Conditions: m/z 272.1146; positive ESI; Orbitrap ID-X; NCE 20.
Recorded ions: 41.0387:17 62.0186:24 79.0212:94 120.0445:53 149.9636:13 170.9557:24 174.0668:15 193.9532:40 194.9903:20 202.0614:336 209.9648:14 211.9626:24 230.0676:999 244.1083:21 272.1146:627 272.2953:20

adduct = [M+H]+
fragments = 230.0676 C10H8N5O2+
formula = C13H13N5O2
rdbe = 10
groups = benzene ring, pyrimidine
name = Zaprinast
smiles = CCCOc1ccccc1-c1nc2[nH][nH]nc-2c(=O)n1
